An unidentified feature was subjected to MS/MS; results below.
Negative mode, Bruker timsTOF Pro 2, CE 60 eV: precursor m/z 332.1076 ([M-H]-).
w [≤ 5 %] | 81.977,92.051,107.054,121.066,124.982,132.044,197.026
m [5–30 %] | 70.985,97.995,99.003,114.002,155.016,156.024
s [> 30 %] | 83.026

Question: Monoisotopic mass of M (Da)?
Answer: 333.1147
Question: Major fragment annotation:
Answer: 156.024 C5H6N3OS-; 114.002 C4H4NOS-; 97.995 C3H2N2S-
Question: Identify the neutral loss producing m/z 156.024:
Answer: C11H12O2
Question: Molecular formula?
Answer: C16H19N3O3S
Question: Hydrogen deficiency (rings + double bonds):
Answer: 9
Question: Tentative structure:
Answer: CC(=O)Nc1nc(C(=O)N(C)Cc2ccc(C3CC3C)o2)cs1
Question: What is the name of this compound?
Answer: 2-acetamido-N-methyl-N-{[5-(2-methylcyclopropyl)furan-2-yl]methyl}-1,3-thiazole-4-carboxamide
